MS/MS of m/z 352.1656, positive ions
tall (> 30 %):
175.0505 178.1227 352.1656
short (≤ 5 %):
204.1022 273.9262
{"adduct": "[M+H]+", "candidate_formulas": "C20H21N3O3 (+0.1 ppm), C12H22F5N3O3 (+0.5 ppm), C15H22ClN7O (+2.5 ppm); 25 CHNOPSFCl formulas within 5 ppm", "formula": "C20H21N3O3", "fragments": "178.1227 C11H16NO+, 175.0505 C9H7N2O2+", "smiles": "Cc1nc2cc(NC(=O)N3CCOC(Cc4ccccc4)C3)ccc2o1", "instrument": "Orbitrap ID-X", "collision_energy": "NCE 15"}
